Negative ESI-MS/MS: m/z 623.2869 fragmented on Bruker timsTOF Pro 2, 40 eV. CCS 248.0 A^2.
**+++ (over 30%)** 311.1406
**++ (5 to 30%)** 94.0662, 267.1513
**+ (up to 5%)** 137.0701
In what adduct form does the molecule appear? [2M-H]-
Chemical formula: C18H20N2O3
Which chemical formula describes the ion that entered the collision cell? C36H39N4O6-
Q: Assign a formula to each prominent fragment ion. 311.1406 C18H19N2O3-; 267.1513 C17H19N2O-; 94.0662 C6H8N-
Calculate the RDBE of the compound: 10
Q: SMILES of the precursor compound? N#CC1(C(=O)N2CC(C(=O)O)C(c3ccccc3)C2)CCCC1
